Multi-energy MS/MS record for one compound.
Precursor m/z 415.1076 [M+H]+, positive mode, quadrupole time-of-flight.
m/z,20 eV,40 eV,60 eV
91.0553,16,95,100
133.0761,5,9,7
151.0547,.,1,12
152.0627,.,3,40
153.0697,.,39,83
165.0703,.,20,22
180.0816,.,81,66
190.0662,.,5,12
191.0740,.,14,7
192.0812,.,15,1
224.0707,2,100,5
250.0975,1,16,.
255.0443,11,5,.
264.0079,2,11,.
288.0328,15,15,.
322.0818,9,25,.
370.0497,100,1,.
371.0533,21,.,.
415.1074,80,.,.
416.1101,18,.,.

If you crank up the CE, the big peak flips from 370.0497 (C17H12N3O5S+) to 91.0553 (C7H7+).
- Assigned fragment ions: 370.0497 C17H12N3O5S+; 264.0079 C10H6N3O4S+; 91.0553 C7H7+
- Chemical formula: C19H18N4O5S
- Molecular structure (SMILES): CN(C)S(=O)(=O)c1ccc2c(c1)oc(=O)n2Cc1nc(Cc2ccccc2)no1
- Library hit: 3-[(3-benzyl-1,2,4-oxadiazol-5-yl)methyl]-N,N-dimethyl-2-oxo-2,3-dihydro-1,3-benzoxazole-6-sulfonamide
